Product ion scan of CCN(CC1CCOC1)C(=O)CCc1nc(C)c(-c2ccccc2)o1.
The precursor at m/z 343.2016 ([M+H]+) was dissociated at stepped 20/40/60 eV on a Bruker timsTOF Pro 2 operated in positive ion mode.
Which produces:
TALL, 30-100%: m/z 103.055	172.076 [C11H10NO+]	214.087 [C13H12NO2+]	343.202 [C20H27N2O3+]
MEDIUM, 5-30%: m/z 117.070	138.067 [C8H10O2+]
SHORT, 0-5%: m/z 77.039 [C6H5+]	91.054	115.055	130.123 [C7H16NO+]	144.081 [C10H10N+]
